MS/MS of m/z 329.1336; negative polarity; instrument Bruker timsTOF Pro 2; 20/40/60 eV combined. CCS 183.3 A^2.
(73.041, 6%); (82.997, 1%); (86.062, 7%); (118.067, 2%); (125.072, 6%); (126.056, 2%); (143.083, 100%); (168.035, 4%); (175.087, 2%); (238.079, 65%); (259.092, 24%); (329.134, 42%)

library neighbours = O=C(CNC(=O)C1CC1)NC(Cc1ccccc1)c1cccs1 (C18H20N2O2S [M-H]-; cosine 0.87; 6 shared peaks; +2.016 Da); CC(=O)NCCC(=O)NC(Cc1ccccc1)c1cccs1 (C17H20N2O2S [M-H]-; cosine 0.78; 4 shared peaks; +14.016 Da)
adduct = [M-H]-
candidate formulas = C26H18 (+0.1 ppm), C10H24ClFN6OS (+1.2 ppm), C18H22N2O2S (+2.1 ppm), C13H28FO4PS (-6.4 ppm); 58 CHNOPSFCl formulas within 10 ppm
formula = C18H22N2O2S
smiles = CCCC(=O)NCC(=O)NC(Cc1ccccc1)c1cccs1
